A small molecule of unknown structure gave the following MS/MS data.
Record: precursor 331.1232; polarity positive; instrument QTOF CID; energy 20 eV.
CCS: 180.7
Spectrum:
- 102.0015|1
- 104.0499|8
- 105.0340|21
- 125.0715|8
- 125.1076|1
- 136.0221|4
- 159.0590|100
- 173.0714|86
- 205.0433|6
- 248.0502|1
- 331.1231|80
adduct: [M+H]+
neutral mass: 330.1150
fragments: 205.0433 C10H9N2OS+, 173.0714 C10H9N2O+, 159.0590 C6H11N2OS+, 125.0715 C6H9N2O+
formula: C16H18N4O2S
name: 3-{1-[(5-tert-butyl-1,3,4-oxadiazol-2-yl)sulfanyl]ethyl}-5-phenyl-1,2,4-oxadiazole
smiles: c1ccc(-c2nc(C(C)Sc3nnc(C(C)(C)C)o3)no2)cc1
